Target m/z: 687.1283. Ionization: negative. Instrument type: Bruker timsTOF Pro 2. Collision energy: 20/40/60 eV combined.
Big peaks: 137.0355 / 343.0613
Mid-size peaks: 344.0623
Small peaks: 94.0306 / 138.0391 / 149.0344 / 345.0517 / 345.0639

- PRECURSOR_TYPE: [2M-H]-
- What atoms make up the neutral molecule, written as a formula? C16H13ClN4O3
- Double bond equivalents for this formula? 12
- functional_groups: amide, benzene ring, pyridine, aryl chloride
- What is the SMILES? O=C(NCCc1nc(-c2cccc(Cl)c2)no1)c1ccc(O)nc1
